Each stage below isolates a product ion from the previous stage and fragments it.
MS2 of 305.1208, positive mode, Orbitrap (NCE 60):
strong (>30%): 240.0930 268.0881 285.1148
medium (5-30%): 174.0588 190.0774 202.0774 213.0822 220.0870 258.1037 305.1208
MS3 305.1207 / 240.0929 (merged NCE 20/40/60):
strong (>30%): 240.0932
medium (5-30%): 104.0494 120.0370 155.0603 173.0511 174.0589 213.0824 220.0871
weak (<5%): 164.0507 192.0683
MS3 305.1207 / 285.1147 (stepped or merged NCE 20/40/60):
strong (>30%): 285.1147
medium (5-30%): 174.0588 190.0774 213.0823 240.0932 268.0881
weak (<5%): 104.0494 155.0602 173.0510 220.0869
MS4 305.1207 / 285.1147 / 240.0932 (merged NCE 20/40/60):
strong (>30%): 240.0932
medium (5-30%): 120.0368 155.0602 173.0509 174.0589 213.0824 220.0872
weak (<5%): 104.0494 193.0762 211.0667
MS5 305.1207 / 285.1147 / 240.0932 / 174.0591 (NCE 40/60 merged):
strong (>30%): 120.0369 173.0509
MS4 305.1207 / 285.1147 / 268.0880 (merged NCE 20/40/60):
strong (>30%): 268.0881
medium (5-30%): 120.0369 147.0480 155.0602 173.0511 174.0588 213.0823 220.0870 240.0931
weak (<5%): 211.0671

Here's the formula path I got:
C15H15F2N4O+, minus CH4FNO gives C14H11FN3+
C15H15F2N4O+, minus FH gives C15H14FN4O+, minus CH3NO gives C14H11FN3+, minus C4H4N gives C10H7FN2+
C15H15F2N4O+, minus FH gives C15H14FN4O+, minus H3N gives C15H11FN3O+
Precursor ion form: [M+H]+
What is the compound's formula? C15H14F2N4O
Structure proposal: NC(=O)C1(F)CCN(c2ncnc(-c3ccccc3)c2F)C1
